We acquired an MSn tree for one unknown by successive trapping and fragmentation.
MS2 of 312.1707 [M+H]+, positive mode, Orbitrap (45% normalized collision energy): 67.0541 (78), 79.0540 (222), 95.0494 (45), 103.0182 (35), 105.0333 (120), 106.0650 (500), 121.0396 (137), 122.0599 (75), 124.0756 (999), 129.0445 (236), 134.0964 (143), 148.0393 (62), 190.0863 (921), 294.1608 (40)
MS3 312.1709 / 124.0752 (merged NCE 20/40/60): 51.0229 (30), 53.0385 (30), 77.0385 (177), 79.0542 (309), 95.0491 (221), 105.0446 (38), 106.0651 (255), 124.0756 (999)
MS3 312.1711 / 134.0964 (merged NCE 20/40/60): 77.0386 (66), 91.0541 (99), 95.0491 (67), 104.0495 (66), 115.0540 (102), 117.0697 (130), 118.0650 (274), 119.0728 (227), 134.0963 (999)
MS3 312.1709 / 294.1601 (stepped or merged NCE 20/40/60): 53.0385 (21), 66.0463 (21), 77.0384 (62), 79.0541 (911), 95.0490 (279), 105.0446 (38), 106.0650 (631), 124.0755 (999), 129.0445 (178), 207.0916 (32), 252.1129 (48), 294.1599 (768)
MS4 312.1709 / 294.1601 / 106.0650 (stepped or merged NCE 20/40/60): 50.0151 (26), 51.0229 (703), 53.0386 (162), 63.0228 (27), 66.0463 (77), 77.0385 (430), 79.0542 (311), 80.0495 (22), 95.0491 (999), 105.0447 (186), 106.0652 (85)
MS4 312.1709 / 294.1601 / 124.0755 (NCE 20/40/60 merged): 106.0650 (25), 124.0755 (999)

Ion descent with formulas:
C18H22N3O2+, minus C9H10N2O2 gives C9H12N+
C18H22N3O2+, minus H2O gives C18H20N3O+, minus C11H12N2O gives C7H8N+
FORMULA: C18H21N3O2
SMILES: Cc1cc(C)nc(NC(=O)c2ccc(C(=O)NC(C)C)cc2)c1
